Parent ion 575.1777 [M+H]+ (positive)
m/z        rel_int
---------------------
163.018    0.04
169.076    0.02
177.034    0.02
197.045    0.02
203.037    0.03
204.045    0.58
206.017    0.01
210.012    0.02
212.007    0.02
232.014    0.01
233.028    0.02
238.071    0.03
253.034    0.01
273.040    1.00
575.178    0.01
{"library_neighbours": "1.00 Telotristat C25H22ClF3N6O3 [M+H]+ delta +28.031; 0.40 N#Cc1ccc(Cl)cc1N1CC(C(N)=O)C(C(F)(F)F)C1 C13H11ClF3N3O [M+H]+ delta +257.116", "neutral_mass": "574.1707", "formula": "C27H26ClF3N6O3", "fragments": "273.040 C12H9ClF3N2+", "groups": "ester; primary amine; benzene ring; pyrazole; pyrimidine; trifluoromethyl; aryl chloride", "smiles": "CCOC(=O)C(N)Cc1ccc(-c2cc(OC(c3ccc(Cl)cc3-n3ccc(C)n3)C(F)(F)F)nc(N)n2)cc1", "name": "Telotristat ethyl", "instrument": "Orbitrap ID-X", "collision_energy": "NCE 20/30/60 merged"}
